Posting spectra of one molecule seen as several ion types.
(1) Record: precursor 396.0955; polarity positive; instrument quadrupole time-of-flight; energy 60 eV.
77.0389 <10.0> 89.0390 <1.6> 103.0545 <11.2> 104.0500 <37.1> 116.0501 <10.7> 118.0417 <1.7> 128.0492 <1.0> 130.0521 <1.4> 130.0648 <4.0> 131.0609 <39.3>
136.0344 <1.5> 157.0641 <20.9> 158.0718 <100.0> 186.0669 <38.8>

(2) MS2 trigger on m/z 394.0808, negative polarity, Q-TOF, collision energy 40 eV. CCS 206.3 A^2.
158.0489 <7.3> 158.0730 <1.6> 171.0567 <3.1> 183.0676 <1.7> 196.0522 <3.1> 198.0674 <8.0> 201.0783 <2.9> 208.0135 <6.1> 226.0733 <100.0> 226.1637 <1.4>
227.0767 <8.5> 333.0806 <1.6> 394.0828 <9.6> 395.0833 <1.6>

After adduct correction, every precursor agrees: 395.0882 from 396.0955 as [M+H]+; 395.0881 from 394.0808 as [M-H]-.
Which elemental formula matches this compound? C19H17N5OS2. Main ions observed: from the [M-H]- precursor, 208.0135 C9H8N2S2-; 171.0567 C10H7N2O-. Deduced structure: Cc1ccc(-c2nc(NC(=O)c3ccc(Cc4nnc[nH]4)cc3)sc2C)s1. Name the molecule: N-[5-methyl-4-(5-methylthiophen-2-yl)-1,3-thiazol-2-yl]-4-[(4H-1,2,4-triazol-3-yl)methyl]benzamide.
